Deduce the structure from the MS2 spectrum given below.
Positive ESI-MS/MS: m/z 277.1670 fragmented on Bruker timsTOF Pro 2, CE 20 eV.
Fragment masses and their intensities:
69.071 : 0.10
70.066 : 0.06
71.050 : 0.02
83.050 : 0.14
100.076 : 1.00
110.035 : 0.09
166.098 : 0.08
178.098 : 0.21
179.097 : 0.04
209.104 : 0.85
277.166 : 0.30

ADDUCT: [M+H]+
FORMULA: C14H20N4O2
SMILES: CC(C1CC1)n1cc(NC(=O)NC2C3COCC32)cn1
